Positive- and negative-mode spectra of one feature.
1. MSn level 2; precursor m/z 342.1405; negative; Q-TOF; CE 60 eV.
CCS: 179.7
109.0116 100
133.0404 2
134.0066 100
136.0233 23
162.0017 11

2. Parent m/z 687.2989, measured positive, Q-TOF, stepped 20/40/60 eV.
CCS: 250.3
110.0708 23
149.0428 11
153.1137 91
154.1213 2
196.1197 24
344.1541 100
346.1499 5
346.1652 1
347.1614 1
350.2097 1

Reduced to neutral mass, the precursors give 343.1478 from 342.1405 as [M-H]-, 343.1458 from 687.2989 as [2M+H]+.
FORMULA	C17H21N5OS
FRAGMENTS	from the [2M+H]+ precursor, 344.1541 C17H22N5OS+; 196.1197 C8H14N5O+; 153.1137 C7H13N4+; 149.0428 C9H9S+; 110.0708 C5H8N3+
SMILES	c1ccc2c(c1)SCCC2NC(=O)N(C)Cc1nnc2n1CCC2
NAME	1-(3,4-dihydro-2H-1-benzothiopyran-4-yl)-3-methyl-3-({5H,6H,7H-pyrrolo[2,1-c][1,2,4]triazol-3-yl}methyl)urea
